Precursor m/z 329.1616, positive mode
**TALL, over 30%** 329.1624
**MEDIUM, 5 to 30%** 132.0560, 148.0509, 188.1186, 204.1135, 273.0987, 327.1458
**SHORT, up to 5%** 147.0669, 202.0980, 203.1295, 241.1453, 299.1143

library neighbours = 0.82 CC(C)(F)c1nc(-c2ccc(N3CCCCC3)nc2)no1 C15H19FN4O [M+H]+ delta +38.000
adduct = [M+H]+
candidate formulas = C12H23F3N4OS (-0.4 ppm), C17H20N4O3 (+2.4 ppm), C12H20F4N4O2 (+6.4 ppm), C16H24O7 (+6.5 ppm), C14H24N4O3S (-7.9 ppm); 44 CHNOPSFCl formulas within 10 ppm
formula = C17H20N4O3
precursor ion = C17H21N4O3+
fragments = 299.1143 C15H15N4O3+, 273.0987 C13H13N4O3+, 203.1295 C11H15N4+, 148.0509 C7H6N3O+, 132.0560 C7H6N3+
rdbe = 10
smiles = COC(=O)C1CC1c1nc(-c2ccc(N3CCCCC3)nc2)no1
instrument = Bruker timsTOF Pro 2
collision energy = 20/40/60 eV combined
ccs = 185.0
